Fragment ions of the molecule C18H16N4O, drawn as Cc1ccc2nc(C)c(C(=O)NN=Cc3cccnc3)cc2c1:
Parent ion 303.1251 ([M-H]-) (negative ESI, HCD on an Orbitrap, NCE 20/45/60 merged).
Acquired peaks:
Masse 303.124 Int. 100; Masse 41.998 Int. 20; Masse 181.076 Int. 20; Masse 156.081 Int. 11; Masse 118.029 Int. 11; Masse 275.118 Int. 7; Masse 199.087 Int. 2
